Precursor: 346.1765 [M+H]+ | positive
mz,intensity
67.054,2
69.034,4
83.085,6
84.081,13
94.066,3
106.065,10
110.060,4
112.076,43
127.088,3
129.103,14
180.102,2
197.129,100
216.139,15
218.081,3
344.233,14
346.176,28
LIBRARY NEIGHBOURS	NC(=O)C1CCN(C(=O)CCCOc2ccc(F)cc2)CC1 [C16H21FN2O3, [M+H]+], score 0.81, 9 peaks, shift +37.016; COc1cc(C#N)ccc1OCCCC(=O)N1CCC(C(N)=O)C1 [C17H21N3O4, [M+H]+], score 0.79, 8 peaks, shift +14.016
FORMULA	C18H23N3O4
FRAGMENTS	216.139 C14H18NO+, 197.129 C10H17N2O2+, 129.103 C6H13N2O+, 112.076 C6H10NO+, 110.060 C6H8NO+, 106.065 C7H8N+, 84.081 C5H10N+, 69.034 C4H5O+
DIAGNOSTIC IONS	84.081 = tetrahydropyridinium (piperidine type)
RDBE	9
SMILES	COc1cc(C#N)ccc1OCCCC(=O)N1CCC(C(N)=O)CC1
INSTRUMENT	Bruker timsTOF Pro 2
COLLISION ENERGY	20/40/60 eV combined
CCS	188.1
